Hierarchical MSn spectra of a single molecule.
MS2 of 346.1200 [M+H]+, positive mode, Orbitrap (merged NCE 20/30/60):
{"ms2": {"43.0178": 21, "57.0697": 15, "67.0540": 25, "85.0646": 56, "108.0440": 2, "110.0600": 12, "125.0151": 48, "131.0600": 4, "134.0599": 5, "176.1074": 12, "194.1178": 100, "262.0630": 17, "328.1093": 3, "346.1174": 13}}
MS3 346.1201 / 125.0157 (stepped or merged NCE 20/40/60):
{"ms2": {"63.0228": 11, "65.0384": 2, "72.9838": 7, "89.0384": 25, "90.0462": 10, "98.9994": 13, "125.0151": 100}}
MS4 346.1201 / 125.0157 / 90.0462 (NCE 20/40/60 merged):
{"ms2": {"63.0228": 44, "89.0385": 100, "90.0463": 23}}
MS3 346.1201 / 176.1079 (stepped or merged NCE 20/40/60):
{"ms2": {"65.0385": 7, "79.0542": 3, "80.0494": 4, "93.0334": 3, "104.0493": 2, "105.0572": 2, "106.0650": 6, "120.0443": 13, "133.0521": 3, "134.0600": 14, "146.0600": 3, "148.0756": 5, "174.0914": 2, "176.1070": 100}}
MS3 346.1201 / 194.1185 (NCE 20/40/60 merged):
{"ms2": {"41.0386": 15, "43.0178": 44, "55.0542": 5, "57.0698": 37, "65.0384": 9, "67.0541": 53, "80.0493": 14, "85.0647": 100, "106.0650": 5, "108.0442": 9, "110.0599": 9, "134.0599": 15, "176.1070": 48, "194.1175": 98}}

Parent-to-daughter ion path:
C19H21ClNO3+, minus C12H15NO3 gives C7H6Cl+, minus Cl gives C7H6+
C19H21ClNO3+, minus C8H7ClO2 gives C11H14NO+
C19H21ClNO3+, minus C8H5ClO gives C11H16NO2+
formula: C19H20ClNO3
name: 2-(4-chlorophenyl)-N-[2-(tetrahydro-2-furanylmethoxy)phenyl]acetamide
smiles: O=C(Cc1ccc(Cl)cc1)Nc1ccccc1OCC1CCCO1
